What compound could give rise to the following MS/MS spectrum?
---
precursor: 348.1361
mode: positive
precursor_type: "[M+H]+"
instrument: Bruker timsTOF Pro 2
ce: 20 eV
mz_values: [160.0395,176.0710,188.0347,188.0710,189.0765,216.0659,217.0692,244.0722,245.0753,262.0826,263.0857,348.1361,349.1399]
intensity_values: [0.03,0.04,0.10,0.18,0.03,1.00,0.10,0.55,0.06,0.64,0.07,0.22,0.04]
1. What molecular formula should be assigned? C17H18FN3O4
2. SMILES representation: Cc1c(C(=O)OCC2CC(F)C2)nnn1-c1ccc2c(c1)OCCO2
